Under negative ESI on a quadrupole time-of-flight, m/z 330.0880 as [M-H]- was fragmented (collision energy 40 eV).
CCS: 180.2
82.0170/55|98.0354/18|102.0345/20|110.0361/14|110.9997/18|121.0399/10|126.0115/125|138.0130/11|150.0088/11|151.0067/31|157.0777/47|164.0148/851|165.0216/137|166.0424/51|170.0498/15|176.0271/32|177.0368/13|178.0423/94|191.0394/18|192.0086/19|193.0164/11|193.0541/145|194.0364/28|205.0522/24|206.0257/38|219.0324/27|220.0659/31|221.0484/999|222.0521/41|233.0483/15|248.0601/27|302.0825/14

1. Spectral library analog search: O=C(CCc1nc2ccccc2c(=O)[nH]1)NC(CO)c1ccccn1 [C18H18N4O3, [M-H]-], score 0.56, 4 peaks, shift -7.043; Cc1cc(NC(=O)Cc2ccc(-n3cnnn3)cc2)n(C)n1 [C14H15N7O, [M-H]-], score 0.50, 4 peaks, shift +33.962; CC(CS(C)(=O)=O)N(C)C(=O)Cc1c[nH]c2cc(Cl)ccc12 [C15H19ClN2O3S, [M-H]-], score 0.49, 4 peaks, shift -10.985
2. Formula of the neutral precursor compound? C14H14ClN7O
3. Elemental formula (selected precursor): C14H13ClN7O-
4. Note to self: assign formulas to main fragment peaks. 193.0541 C10H10ClN2-, 176.0271 C10H7ClN-, 157.0777 C10H9N2-
5. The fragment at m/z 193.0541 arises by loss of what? C4H3N5O
6. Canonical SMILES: CCc1c(NC(=O)Cn2cnnn2)cnn1-c1cccc(Cl)c1
